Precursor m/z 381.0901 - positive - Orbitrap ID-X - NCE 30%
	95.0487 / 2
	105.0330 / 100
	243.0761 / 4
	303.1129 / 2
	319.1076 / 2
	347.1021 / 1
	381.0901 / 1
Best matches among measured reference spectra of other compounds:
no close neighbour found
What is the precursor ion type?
[M+H]+
Neutral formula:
C20H16N2O4S
Main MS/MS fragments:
105.0330 C7H5O+
Name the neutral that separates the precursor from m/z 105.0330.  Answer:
C13H12N2O3S
Hallmark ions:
105.0330 = benzoyl
Give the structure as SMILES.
O=C(CSc1nccn(-c2ccc3c(c2)OCCO3)c1=O)c1ccccc1
